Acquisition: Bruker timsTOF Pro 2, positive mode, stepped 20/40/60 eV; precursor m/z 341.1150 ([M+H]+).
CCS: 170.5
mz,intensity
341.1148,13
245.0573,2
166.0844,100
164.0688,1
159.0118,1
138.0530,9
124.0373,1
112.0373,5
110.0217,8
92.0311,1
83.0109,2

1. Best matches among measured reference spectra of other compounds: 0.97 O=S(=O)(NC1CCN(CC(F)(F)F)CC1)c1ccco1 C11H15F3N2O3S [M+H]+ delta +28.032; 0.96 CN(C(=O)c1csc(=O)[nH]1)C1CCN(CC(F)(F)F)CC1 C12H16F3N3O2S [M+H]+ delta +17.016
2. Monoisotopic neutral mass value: 340.1068
3. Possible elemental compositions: C9H21N6O4PS (-1.6 ppm), C10H21ClN6O3S (-2.1 ppm), C13H19F3N2O3S (+2.6 ppm), C17H17N4O2P (-3.5 ppm), C8H17F5N6OS (-8.1 ppm); 87 CHNOPSFCl formulas within 10 ppm
4. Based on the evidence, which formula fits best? C13H19F3N2O3S
5. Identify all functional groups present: tertiary amine; sulfonamide; piperidine; furan; trifluoromethyl
6. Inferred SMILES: C1CN(CC(F)(F)F)CCC1NS(=O)(=O)c1cc(C)oc1C
7. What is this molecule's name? 2,5-dimethyl-N-[1-(2,2,2-trifluoroethyl)piperidin-4-yl]furan-3-sulfonamide
